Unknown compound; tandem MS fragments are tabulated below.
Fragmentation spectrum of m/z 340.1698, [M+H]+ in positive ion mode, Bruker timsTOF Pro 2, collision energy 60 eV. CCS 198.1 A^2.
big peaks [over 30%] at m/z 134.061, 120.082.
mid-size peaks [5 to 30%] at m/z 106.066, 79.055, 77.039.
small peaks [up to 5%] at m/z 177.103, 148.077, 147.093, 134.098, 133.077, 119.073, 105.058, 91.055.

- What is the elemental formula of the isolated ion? C16H26N3O3S+
- Main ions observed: 134.061 C8H8NO+; 120.082 C8H10N+; 106.066 C7H8N+; 79.055 C6H7+; 77.039 C6H5+
- What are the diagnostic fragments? 77.039 = phenyl
- Molecular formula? C16H25N3O3S
- What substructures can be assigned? amide; aniline nitrogen; sulfonamide; benzene ring
- Identify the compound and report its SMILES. CN(C)c1ccc(C(=O)NCCS(=O)(=O)NCC2CCC2)cc1
